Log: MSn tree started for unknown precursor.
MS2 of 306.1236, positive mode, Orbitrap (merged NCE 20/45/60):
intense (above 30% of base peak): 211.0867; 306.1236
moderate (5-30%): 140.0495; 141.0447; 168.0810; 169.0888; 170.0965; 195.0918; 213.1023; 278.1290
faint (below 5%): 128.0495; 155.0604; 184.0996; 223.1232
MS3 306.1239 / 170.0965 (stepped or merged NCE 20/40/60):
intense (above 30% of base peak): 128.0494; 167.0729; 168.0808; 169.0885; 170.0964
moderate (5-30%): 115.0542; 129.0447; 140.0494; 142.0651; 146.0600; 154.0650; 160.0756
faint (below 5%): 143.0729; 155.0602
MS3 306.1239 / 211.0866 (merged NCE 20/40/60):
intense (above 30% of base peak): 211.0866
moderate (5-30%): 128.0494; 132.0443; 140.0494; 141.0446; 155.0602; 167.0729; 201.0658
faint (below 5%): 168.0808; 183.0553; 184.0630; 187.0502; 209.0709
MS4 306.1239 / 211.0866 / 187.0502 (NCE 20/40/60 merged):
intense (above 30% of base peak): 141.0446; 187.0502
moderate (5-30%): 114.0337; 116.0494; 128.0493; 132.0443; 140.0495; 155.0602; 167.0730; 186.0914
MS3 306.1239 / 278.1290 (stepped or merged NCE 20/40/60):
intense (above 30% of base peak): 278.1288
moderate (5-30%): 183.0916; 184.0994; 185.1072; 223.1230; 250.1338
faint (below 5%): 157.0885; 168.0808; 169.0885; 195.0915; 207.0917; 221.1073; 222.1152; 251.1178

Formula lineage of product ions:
C18H16N3O2+, minus C6H4N2O2 gives C12H12N+
C18H16N3O2+, minus C5H5NO gives C13H11N2O+
C18H16N3O2+, minus CO gives C17H16N3O+
Selected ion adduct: [M+H]+
Formula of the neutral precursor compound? C18H15N3O2
Which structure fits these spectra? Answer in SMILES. c1(C(=O)NN=Cc2ccoc2)cc(C2CC2)nc2ccccc12
